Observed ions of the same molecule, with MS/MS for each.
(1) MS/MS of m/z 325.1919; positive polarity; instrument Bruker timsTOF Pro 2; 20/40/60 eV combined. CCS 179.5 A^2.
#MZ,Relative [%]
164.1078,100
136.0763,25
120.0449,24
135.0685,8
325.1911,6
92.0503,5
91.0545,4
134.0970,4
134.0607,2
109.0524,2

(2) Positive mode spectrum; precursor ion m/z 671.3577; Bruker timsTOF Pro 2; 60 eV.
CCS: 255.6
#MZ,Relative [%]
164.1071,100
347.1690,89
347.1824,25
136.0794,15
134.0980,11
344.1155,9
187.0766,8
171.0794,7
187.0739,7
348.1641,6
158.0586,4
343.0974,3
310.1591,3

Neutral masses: 324.1846 from 325.1919 as [M+H]+; 324.1842 from 671.3577 as [2M+Na]+.
1. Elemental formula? C20H24N2O2
2. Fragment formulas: from the [2M+Na]+ precursor, 171.0794 C12H11O+, 164.1071 C10H14NO+, 158.0586 C8H9NNaO+, 134.0980 C9H12N+
3. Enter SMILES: CCOc1ccccc1NC(C)C(=O)N1CCc2ccccc2C1
